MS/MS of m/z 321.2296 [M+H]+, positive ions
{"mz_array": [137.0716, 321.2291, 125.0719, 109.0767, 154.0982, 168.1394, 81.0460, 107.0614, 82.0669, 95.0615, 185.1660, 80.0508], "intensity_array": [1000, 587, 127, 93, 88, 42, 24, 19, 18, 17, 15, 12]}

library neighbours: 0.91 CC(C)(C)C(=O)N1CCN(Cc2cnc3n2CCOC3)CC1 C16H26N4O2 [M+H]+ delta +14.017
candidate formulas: C17H28N4O2 (+3.4 ppm), C12H29ClN8 (+6.1 ppm), C10H25FN10O (+8.2 ppm), C22H28N2 (-9.1 ppm); 12 CHNOPSFCl formulas within 10 ppm
formula: C17H28N4O2
precursor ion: C17H29N4O2+
smiles: C(NC(=O)C(CN)C1CCCCCC1)c1cnc2n1CCOC2
name: 3-amino-2-cycloheptyl-N-({5H,6H,8H-imidazo[2,1-c][1,4]oxazin-3-yl}methyl)propanamide
instrument: Bruker timsTOF Pro 2
collision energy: stepped 20/40/60 eV
ccs: 182.3
